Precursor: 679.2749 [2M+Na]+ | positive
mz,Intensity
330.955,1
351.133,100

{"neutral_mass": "328.1423", "formula": "C18H20N2O4", "precursor_ion": "C36H40N4NaO8+", "fragments": "351.133 C18H20N2NaO4+", "rdbe": "10", "instrument": "Bruker timsTOF Pro 2", "collision_energy": "20 eV", "ccs": "268.6"}
